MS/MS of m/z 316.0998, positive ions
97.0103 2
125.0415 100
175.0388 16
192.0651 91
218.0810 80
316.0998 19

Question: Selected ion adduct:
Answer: [M+H]+
Question: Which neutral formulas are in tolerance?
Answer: C12H24Cl2NO2P (+1.1 ppm), C17H17NO3S (-1.2 ppm), C11H18N5O2PS (+2.0 ppm), C12H17F4NO2S (+2.9 ppm), C10H20ClFN3O3P (+3.3 ppm); 25 CHNOPSFCl formulas within 5 ppm
Question: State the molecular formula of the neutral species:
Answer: C17H17NO3S
Question: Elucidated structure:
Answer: COc1cccc2cc(C(=O)NC(C)Cc3cccs3)oc12
Question: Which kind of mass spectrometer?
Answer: Orbitrap ID-X
Question: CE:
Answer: 15% (normalized)
